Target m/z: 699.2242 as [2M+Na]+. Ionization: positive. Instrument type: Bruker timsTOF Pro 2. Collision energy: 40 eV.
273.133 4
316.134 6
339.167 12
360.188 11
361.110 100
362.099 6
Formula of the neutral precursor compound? C18H15FN4O2.
